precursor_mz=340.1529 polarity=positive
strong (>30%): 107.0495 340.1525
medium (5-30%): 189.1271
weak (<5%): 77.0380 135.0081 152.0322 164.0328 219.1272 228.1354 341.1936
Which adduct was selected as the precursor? [M+Na]+
Which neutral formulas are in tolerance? C18H23NO4 (+3.1 ppm), C12H25F2NO6 (-4.1 ppm), C13H21F2N5O2 (-8.4 ppm); 26 CHNOPSFCl formulas within 10 ppm
Formula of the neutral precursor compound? C18H23NO4
Main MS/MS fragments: 189.1271 C13H17O+, 152.0322 C5H7NNaO3+, 107.0495 C7H7O+
Identify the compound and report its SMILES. O=C(O)C1(C(=O)NCc2ccc(OC3CCCCC3)cc2)CC1
Which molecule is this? 1-({[4-(cyclohexyloxy)phenyl]methyl}carbamoyl)cyclopropane-1-carboxylic acid
Instrument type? Bruker timsTOF Pro 2
Which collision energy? 20/40/60 eV combined
CCS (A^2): 186.0
